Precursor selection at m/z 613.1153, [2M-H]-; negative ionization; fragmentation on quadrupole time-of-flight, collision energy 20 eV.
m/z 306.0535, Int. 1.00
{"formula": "C15H14ClNO4", "fragments": "306.0535 C15H13ClNO4-"}
